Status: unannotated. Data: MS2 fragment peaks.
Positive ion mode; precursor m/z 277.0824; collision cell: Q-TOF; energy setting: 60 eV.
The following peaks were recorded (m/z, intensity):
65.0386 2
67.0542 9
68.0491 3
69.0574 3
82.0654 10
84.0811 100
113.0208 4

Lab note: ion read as [M+H]+, so M = 277.0824 - 1.0073 = 276.0751 Da.
39 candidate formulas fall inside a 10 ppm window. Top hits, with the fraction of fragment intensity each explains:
C14H16N2S2 -1.3 ppm, 100%
C13H12N2O5 +1.8 ppm, 100%
C10H13FN2O6 -2.3 ppm, 100%
C11H14F2N2O2S +2.6 ppm, 100%
C8H13ClN6O3 +4.9 ppm, 100%
C14H16N2S2 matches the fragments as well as C11H14F2N2O2S; still, the formula is C11H14F2N2O2S (+2.6 ppm, RDBE 5).
Given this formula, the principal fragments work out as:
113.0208 C6H3F2+, loss of C5H12N2O2S
84.0811 C5H10N+, loss of C6H5F2NO2S; tetrahydropyridinium (piperidine type)
82.0654 C5H8N+, loss of C6H7F2NO2S
69.0574 C4H7N+, loss of C7H8F2NO2S
68.0491 C4H6N+, loss of C7H9F2NO2S
67.0542 C5H7+, loss of C6H8F2N2O2S
Fragment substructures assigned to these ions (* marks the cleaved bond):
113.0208 *c1cc(F)ccc1F
84.0811 *C1CCCNC1
82.0654 *C1CCCNC1
69.0574 *CCCNC*
Solution: 2,5-difluoro-N-(piperidin-3-yl)benzene-1-sulfonamide (C11H14F2N2O2S), SMILES O=S(=O)(NC1CCCNC1)c1cc(F)ccc1F.
